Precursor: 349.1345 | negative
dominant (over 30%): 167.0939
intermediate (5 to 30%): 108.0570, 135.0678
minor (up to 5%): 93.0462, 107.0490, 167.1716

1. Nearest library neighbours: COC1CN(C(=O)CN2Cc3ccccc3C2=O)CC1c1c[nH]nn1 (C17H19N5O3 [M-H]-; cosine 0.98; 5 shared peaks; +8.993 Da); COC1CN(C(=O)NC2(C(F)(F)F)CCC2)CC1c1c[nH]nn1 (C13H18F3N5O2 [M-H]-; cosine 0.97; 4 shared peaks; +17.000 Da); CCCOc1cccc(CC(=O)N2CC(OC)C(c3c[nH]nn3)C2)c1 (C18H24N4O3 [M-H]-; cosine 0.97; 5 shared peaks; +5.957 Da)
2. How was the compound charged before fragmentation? [M-H]-
3. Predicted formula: C16H22N4O3S
4. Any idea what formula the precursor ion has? C16H21N4O3S-
5. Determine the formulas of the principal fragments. 167.0939 C7H11N4O-; 135.0678 C6H7N4-; 108.0570 C5H6N3-
6. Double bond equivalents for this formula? 8
7. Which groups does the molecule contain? methoxy, sulfonamide, benzene ring, pyrrolidine
8. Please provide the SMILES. COC1CN(S(=O)(=O)Cc2ccc(C)c(C)c2)CC1c1c[nH]nn1
9. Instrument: Bruker timsTOF Pro 2
10. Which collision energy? 40 eV
11. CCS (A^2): 179.5
